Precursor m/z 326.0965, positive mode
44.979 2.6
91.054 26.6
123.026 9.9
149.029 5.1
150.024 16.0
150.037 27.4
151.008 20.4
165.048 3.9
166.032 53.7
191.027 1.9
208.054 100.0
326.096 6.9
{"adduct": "[M+H]+", "neutral_mass": "325.0885", "formula": "C17H15N3O2S", "precursor_ion": "C17H16N3O2S+", "fragments": "208.054 C9H10N3OS+, 165.048 C8H9N2S+, 150.024 C7H6N2S+, 123.026 C7H7S+, 91.054 C7H7+", "diagnostic_ions": "91.054 = benzyl/tropylium", "smiles": "CSc1ccccc1-c1nnc(NC(=O)Cc2ccccc2)o1", "instrument": "Orbitrap ID-X", "collision_energy": "merged NCE 20/30/60"}
